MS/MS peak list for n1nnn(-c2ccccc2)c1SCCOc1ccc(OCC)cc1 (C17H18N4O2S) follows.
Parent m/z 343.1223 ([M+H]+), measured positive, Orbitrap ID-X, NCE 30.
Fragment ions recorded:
# +++ above 30% of base peak
117.0446, 137.0596 [C8H9O2+], 141.0004, 169.0318 [C8H9O2S+], 197.0631 [C10H13O2S+]
# ++ 5-30%
109.0282 [C6H5O2+], 119.0602, 149.0167, 150.0245, 151.0323, 165.0910 [C10H13O2+], 177.0481
